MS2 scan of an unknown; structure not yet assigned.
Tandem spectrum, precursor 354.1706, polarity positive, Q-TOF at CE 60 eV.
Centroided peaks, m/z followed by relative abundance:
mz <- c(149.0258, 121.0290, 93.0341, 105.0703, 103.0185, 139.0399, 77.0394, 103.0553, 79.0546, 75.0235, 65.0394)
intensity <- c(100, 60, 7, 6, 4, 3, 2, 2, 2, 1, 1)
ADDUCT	[M+H]+
NEUTRAL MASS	353.1627
PRECURSOR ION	C21H24NO4+
FRAGMENTS	149.0258 C11H3N+; 121.0290 C7H5O2+; 105.0703 C8H9+; 103.0185 C7H3O+; 93.0341 C6H5O+
DIAGNOSTIC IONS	77.0394 = phenyl
FORMULA	C21H23NO4
RDBE	11
GROUPS	carboxylic acid; amide; benzene ring; piperidine
SMILES	O=C(O)c1ccc(C(=O)N2CCC(OCCc3ccccc3)CC2)cc1
